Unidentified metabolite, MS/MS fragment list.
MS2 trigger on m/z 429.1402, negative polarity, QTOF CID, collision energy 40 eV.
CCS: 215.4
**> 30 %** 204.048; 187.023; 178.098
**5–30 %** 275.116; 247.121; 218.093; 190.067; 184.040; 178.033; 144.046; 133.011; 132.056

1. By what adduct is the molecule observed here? [M-H]-
2. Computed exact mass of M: 430.1475
3. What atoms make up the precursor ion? C21H22FN4O3S-
4. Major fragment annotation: 204.048 C11H10NOS-, 187.023 C11H7OS-, 178.098 C9H12N3O-
5. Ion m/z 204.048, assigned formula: C11H10NOS-
6. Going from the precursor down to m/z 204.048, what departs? C10H12FN3O2
7. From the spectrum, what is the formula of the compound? C21H23FN4O3S
8. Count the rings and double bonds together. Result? 12
9. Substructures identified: amide, lactam, aniline nitrogen, thioether, benzene ring, pyridine, morpholine
10. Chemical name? 6-[(2-fluorophenyl)methyl]-N-[5-(morpholin-4-yl)pyridin-2-yl]-5-oxothiomorpholine-3-carboxamide
11. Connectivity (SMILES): O=C(Nc1ccc(N2CCOCC2)cn1)C1CSC(Cc2ccccc2F)C(=O)N1
